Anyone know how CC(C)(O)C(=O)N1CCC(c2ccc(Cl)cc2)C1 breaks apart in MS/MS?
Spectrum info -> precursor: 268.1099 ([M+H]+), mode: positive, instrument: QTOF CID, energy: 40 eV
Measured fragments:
- m [5 to 30%]: 125.0161 / 127.0551 / 128.0632 / 180.0579
- s [over 30%]: 129.0709 / 130.0783 / 165.0478 / 222.1054
Collision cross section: 164.1
